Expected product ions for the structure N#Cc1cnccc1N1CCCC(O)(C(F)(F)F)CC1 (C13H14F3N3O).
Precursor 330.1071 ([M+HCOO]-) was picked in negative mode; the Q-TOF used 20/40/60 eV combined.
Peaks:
118.0406 = 70 (C6H4N3-), 172.0882 = 4 (C10H10N3-), 214.0984 = 100 (C12H12N3O-), 284.1014 = 8 (C13H13F3N3O-)
Ion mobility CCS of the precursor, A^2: 177.8
